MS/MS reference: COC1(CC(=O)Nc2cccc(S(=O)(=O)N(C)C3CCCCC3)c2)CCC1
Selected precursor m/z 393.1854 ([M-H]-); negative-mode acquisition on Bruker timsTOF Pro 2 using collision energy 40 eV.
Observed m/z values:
{"mz_array": [93.035, 118.029, 155.005, 217.110, 267.117, 365.152, 393.184],
 "intensity_array": [2.7, 7.1, 4.4, 100.0, 27.2, 9.6, 46.6],
 "annotation": ["C6H5O-", "C7H4NO-", "C6H5NO2S-", "C13H15NO2-", "C13H19N2O2S-", "C18H25N2O4S-", "C20H29N2O4S-"]}
CCS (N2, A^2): 204.9
